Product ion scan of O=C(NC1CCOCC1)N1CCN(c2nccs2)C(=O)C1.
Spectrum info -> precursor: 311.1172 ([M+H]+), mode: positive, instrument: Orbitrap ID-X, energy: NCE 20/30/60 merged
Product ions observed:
m/z;Int.
56.049;43
101.016;41
127.032;53
156.059;100
182.038;74
184.054;79
210.033;37
311.117;29
